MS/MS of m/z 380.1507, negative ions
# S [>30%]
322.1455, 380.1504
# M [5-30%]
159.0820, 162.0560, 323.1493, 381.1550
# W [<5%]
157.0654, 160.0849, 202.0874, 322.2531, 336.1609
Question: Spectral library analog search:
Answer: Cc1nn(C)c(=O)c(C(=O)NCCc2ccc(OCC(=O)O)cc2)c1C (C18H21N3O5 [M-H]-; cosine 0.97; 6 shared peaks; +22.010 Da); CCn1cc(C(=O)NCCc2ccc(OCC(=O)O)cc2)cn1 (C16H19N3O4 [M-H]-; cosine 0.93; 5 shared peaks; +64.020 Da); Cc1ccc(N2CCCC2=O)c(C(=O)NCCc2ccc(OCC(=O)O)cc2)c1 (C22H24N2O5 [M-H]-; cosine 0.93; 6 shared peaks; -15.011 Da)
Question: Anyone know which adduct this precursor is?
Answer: [M-H]-
Question: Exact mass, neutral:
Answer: 381.1576
Question: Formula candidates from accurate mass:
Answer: C22H23NO5 (+0.9 ppm), C15H26ClF2N5S (+3.7 ppm), C17H21F2N5O3 (-8.6 ppm); 83 CHNOPSFCl formulas within 10 ppm
Question: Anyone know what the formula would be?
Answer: C22H23NO5
Question: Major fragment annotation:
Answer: 322.1455 C20H20NO3-; 162.0560 C9H8NO2-; 159.0820 C11H11O-
Question: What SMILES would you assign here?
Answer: Cc1ccc(C)c2c(C)c(C(=O)NCCc3ccc(OCC(=O)O)cc3)oc12
Question: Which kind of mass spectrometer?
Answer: Bruker timsTOF Pro 2
Question: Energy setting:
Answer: stepped 20/40/60 eV
Question: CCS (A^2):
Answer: 196.5
